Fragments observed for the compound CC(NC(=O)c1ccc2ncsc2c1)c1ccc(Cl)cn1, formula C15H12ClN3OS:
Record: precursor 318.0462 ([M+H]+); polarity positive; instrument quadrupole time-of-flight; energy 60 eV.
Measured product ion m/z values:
> 30 %	134.0064 [C7H4NS+]
5–30 %	90.0339 [C6H4N+]; 106.9954; 140.0265 [C7H7ClN+]; 162.0015 [C8H4NOS+]
≤ 5 %	104.0496 [C7H6N+]; 111.9950 [C5H3ClN+]; 162.0135
